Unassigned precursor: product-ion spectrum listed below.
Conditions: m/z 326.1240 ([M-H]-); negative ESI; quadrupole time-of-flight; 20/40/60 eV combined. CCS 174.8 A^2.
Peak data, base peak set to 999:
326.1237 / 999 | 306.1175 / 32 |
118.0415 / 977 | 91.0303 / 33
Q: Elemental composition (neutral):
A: C14H16F3N5O
Q: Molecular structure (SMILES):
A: O=C(NC1CCN(CC(F)(F)F)CC1)c1cnn2ccncc12
